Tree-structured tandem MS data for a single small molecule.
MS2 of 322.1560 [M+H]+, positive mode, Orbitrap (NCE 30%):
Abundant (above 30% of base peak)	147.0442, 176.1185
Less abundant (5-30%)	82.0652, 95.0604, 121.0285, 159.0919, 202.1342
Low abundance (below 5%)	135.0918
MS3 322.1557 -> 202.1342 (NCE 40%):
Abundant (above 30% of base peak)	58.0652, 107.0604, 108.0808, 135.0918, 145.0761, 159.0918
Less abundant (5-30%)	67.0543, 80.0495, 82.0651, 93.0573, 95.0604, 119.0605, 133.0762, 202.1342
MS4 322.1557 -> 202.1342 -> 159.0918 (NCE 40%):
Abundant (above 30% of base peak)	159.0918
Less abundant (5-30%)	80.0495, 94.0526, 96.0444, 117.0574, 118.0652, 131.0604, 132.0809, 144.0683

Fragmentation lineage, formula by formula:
C19H20N3O2+ -(C7H4O2)-> C12H16N3+ -(C2H5N)-> C10H11N2+
formula	C19H19N3O2
smiles	O=C(C=CN1CC2CC1CN2c1ccccn1)c1ccccc1O
